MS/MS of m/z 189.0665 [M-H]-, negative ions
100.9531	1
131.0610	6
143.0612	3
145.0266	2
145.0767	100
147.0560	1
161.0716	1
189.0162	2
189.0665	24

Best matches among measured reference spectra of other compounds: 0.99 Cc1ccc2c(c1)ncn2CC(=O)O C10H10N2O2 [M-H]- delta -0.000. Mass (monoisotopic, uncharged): 190.0742. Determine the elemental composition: C10H10N2O2. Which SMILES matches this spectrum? Cc1ccc2ncn(CC(=O)O)c2c1. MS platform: Orbitrap ID-X. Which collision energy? 15% (normalized).
